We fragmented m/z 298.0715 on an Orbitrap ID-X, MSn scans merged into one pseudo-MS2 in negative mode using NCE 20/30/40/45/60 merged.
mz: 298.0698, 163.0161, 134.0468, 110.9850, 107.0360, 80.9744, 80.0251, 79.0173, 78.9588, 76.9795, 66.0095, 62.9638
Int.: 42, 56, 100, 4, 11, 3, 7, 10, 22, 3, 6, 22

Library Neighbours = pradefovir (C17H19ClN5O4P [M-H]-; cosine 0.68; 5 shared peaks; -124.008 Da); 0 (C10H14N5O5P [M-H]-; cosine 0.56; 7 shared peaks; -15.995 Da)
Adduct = [M-H]-
Neutral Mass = 299.0783
Candidate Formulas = C10H14N5O4P (+1.5 ppm), C8H14F5NO5 (-1.5 ppm), C16H13NO5 (-2.0 ppm); 21 CHNOPSFCl formulas within 5 ppm
Formula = C10H14N5O4P
Fragments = 163.0161 C5H8O4P-; 134.0468 C5H4N5-; 62.9638 O2P-
Class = Purines and purine derivatives
Name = Besifovir
Smiles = Nc1ncc2ncn(CC3(OCP(=O)(O)O)CC3)c2n1
